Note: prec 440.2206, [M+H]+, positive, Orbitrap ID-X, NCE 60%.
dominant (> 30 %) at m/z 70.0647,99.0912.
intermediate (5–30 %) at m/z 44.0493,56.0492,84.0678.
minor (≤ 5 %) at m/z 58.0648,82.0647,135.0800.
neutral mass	439.2132
formula	C22H26FN7O2
smiles	COc1ccc(CCNC(=O)N2CCN(Cc3nnnn3-c3cccc(F)c3)CC2)cc1
